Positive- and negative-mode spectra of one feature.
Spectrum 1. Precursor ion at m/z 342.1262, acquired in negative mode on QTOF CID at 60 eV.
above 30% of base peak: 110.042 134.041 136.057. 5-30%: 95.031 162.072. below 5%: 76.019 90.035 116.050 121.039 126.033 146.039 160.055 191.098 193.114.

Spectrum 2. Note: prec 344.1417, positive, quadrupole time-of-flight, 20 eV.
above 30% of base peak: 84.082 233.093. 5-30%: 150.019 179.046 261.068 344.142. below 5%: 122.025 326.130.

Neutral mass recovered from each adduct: 343.1335 from 342.1262 as [M-H]-, 343.1344 from 344.1417 as [M+H]+.
Molecular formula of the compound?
C18H18FN3O3
Q: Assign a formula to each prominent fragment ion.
from the [M-H]- precursor, 162.072 C10H9FN-, 136.057 C8H7FN-, 134.041 C8H5FN-, 110.042 C6H5FN-, 95.031 C6H4F-
Candidate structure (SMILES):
O=C(O)c1ccc(C(=O)N2CCC(Nc3ccc(F)cc3)CC2)nc1
Compound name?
6-{4-[(4-fluorophenyl)amino]piperidine-1-carbonyl}pyridine-3-carboxylic acid
